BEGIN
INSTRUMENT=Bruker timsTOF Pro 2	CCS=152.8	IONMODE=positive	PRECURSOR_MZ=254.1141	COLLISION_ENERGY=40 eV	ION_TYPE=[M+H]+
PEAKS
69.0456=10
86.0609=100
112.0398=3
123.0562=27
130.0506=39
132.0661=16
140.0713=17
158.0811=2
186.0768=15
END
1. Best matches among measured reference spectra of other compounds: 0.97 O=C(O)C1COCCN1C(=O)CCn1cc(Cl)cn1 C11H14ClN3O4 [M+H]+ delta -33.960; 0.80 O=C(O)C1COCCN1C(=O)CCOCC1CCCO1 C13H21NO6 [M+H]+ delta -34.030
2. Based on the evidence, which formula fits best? C11H15N3O4
3. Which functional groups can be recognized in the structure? carboxylic acid, amide, morpholine, pyrazole
4. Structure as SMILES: n1cccn1CCC(=O)N1CCOCC1C(=O)O
